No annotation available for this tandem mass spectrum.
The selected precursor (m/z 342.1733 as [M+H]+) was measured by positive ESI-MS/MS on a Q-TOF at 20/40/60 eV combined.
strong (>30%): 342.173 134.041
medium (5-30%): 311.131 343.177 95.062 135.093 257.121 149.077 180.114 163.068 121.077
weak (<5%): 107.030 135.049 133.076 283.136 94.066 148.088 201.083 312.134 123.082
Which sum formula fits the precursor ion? C18H21FN5O+. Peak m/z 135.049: C8H6FN+. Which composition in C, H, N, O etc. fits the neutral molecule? C18H20FN5O. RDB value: 11. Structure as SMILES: CNC(=O)C1CN(Cc2cc(F)ccc2C#N)CC1c1cnn(C)c1. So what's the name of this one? (3R,4S)-1-[(2-cyano-5-fluorophenyl)methyl]-N-methyl-4-(1-methyl-1H-pyrazol-4-yl)pyrrolidine-3-carboxamide.
